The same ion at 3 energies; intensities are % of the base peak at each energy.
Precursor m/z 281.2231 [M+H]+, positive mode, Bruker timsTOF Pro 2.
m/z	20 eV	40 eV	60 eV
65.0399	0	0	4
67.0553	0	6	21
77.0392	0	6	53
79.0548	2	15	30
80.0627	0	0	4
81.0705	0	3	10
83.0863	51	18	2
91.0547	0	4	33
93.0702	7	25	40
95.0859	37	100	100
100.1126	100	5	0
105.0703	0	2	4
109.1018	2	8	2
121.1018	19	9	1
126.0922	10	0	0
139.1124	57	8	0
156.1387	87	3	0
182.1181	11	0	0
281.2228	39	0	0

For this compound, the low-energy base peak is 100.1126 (C6H14N+) and the high-energy base peak is 95.0859 (C7H11+).
What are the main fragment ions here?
182.1181 C10H16NO2+, 156.1387 C9H18NO+, 139.1124 C9H15O+, 126.0922 C7H12NO+, 121.1018 C9H13+, 100.1126 C6H14N+, 95.0859 C7H11+, 93.0702 C7H9+
Molecular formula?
C16H28N2O2
Any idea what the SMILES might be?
CC(C)=CCCNC(=O)NC1CCCC12CCOCC2
